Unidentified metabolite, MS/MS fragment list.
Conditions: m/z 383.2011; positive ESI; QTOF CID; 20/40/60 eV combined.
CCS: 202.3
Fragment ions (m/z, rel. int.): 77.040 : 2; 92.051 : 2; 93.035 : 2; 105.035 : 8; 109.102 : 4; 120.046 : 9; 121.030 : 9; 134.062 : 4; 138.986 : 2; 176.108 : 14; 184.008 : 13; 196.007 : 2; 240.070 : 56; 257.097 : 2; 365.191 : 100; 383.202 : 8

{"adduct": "[M+H]+", "formula": "C19H30N2O4S", "smiles": "CCCC1(O)CCN(C(=O)c2ccc(S(=O)(=O)NC(C)CC)cc2)CC1"}
